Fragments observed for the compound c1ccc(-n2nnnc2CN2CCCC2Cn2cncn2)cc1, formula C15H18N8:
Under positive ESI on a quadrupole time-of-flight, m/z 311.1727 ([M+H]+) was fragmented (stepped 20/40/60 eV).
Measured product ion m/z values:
mz = np.array([77.0386, 81.0576, 94.0656, 96.0811, 104.0496, 131.0607, 165.1140, 214.1340, 242.1409])
intensity = np.array([0.04, 0.03, 0.03, 1.00, 0.02, 0.09, 0.75, 0.03, 0.03])
CCS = 173.8
